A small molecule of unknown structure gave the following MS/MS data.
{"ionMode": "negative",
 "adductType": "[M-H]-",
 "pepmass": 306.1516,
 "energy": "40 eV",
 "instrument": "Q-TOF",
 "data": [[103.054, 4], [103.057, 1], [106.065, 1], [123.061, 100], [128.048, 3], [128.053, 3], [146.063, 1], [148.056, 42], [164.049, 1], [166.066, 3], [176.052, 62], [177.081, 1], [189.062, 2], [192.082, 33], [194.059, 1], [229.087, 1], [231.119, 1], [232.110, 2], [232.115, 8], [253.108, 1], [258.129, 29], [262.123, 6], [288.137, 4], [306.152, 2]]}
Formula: C17H22FNO3
Smiles: C1CC2(CCO1)C(O)CC2NC(=O)c1c(C)cc(F)cc1C
